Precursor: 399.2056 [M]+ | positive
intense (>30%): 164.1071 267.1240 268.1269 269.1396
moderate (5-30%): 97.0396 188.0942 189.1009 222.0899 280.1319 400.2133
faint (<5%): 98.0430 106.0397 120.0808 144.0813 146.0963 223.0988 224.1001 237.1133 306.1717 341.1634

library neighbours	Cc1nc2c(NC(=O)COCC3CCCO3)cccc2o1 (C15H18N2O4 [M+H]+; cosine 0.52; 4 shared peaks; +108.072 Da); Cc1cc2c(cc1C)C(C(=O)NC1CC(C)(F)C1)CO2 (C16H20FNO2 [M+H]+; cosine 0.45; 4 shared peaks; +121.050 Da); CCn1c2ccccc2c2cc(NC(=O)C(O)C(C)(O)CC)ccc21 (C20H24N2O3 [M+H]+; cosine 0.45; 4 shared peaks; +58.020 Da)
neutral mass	399.2059
formula	C24H25N5O
smiles	Cc1cc(C)cc(Nc2c(-c3ccc(N4CCOCC4)cc3)nc3cnccn23)c1
name	N-(3,5-DIMETHYLPHENYL)-2-[4-(MORPHOLIN-4-YL)PHENYL]IMIDAZO[1,2-A]PYRAZIN-3-AMINE
instrument	Orbitrap ID-X
collision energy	NCE 45%
